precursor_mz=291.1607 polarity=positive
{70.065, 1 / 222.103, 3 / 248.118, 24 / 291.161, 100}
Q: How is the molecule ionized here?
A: [M+H]+
Q: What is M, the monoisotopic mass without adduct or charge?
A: 290.1531
Q: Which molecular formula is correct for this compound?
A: C18H18N4
Q: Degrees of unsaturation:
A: 12
Q: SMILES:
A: c1ccc(-c2nc(N3CCNCC3)nc3ccccc23)cc1
Q: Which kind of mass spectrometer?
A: Orbitrap ID-X
Q: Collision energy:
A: 20% (normalized)
